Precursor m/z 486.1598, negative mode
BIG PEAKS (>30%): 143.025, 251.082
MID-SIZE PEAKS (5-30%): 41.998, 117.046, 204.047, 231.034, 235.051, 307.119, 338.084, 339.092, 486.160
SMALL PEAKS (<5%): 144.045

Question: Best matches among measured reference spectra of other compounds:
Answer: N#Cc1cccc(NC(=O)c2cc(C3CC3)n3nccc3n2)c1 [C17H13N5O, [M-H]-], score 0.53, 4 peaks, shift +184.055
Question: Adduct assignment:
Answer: [M-H]-
Question: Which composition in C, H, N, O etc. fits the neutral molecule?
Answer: C26H25N5O3S
Question: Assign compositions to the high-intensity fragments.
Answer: 339.092 C17H15N4O2S-; 307.119 C17H15N4O2-; 41.998 CNO-
Question: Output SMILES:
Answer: C(Sc1nnc(-c2ccc(NC(=O)c3ccccc3OC)cc2)n1C)C(=O)Nc1ccc(C)cc1
Question: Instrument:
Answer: Orbitrap ID-X, MSn scans merged into one pseudo-MS2
Question: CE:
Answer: stepped or merged NCE 20/30/40/60
